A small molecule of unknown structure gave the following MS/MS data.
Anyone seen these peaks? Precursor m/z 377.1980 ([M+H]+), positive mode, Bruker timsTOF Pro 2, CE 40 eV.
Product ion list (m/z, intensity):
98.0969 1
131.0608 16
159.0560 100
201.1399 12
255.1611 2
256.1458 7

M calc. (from [M+H]+): 377.1980 - 1.0073 = 376.1907 Da
Q: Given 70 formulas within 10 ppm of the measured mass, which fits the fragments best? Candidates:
C15H24N10S +0.3 ppm, 100%
C19H25FN4O3 -0.9 ppm, 100%
C22H24N4O2 +2.1 ppm, 100%
C20H29N2O3P -2.3 ppm, 100%
C17H25ClN8 +4.4 ppm, 100%
Both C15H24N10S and C22H24N4O2 rationalize the MS/MS pattern to the same extent, and the correct formula is C22H24N4O2 (+2.1 ppm, RDBE 13).
How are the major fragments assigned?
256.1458 C15H18N3O+, loss of C7H7NO
201.1399 C13H17N2+, loss of C9H8N2O2
159.0560 C9H7N2O+, loss of C13H18N2O
131.0608 C8H7N2+, loss of C14H18N2O2
Q: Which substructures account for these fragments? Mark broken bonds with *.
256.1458 *CC1CCCCN1C(=O)c1ccc2c(c1)ncn2C
159.0560 *C(=O)c1ccc2c(c1)ncn2C
131.0608 *c1ccc2c(c1)ncn2C
Our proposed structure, Cn1cnc2cc(C(=O)N3CCCCC3CNC(=O)c3ccccc3)ccc21, matches the formula C22H24N4O2.
